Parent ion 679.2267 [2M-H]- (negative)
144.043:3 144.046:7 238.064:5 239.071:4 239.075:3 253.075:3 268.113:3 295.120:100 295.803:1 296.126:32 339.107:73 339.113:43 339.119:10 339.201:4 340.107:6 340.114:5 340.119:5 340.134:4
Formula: C17H16N4O4
Fragments: 295.120 C16H15N4O2-, 253.075 C13H9N4O2-, 238.064 C13H8N3O2-, 144.046 C9H6NO-
Smiles: CC(C)(C(=O)O)n1cc(NC(=O)c2cc(O)nc3ccccc23)cn1
Instrument: Bruker timsTOF Pro 2
Collision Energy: 40 eV
Ccs: 247.6
